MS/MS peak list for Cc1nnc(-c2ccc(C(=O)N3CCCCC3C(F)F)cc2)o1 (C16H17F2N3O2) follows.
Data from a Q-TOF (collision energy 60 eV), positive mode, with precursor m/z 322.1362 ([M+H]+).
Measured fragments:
mz,intensity,formula
77.039,13,C6H5+
89.039,6,C7H5+
90.034,100,C6H4N+
103.019,5,
103.054,6,
104.026,8,
105.033,7,C7H5O+
118.029,28,C7H4NO+
146.025,23,
159.056,8,
159.104,8,C11H13N+
187.051,8,C10H7N2O2+
CCS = 177.2
